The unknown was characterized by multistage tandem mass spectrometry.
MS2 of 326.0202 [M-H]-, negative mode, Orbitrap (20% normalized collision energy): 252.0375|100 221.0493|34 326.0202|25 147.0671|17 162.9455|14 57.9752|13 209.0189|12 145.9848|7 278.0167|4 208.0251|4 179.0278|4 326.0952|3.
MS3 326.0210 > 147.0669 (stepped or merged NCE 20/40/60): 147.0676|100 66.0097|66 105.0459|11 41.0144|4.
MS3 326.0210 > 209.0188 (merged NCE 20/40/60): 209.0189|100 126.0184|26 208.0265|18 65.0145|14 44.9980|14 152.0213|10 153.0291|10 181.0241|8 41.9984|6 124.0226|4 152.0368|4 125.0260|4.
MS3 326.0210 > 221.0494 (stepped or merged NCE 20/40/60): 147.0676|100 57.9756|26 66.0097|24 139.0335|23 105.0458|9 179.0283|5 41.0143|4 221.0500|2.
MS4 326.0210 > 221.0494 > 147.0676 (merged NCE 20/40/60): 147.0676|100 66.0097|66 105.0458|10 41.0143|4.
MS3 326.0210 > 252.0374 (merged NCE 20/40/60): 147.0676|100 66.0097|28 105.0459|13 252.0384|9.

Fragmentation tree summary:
C11H12N5OS3- -(C2H2OS)-> C9H10N5S2-
- Which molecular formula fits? C11H13N5OS3
- Name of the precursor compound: 2-[(4,6-dimethylpyrimidin-2-yl)sulfanyl]-N-[5-(methylsulfanyl)-1,3,4-thiadiazol-2-yl]acetamide
- Assigned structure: CSc1nnc(NC(=O)CSc2nc(C)cc(C)n2)s1
